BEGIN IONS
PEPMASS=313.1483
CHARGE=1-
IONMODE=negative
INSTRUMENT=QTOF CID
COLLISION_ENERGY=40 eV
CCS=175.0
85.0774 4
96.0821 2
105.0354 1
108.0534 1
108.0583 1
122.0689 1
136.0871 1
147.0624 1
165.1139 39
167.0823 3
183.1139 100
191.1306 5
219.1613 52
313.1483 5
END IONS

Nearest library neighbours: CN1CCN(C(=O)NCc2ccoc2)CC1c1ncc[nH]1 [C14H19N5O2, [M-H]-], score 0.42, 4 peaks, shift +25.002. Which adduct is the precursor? [M-H]-. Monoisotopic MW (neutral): 314.1554. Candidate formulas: C14H20F2N4O2 (+0.5 ppm), C16H26O4S (+1.3 ppm), C8H23ClN8O3 (-8.2 ppm), C16H27ClN2S (-8.8 ppm), C10H16F2N10 (+9.0 ppm); 34 CHNOPSFCl formulas within 10 ppm. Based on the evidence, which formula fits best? C14H20F2N4O2. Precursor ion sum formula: C14H19F2N4O2-. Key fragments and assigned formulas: 219.1613 C12H19N4-, 183.1139 C9H15N2O2-, 165.1139 C8H13N4-. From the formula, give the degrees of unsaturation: 6. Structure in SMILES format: O=C(O)C(C1CC1)N1CCN(Cc2nccn2C(F)F)CC1.
